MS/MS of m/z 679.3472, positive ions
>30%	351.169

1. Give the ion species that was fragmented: [2M+Na]+
2. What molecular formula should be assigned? C19H24N2O3
3. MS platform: Bruker timsTOF Pro 2
4. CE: 40 eV
5. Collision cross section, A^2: 263.1
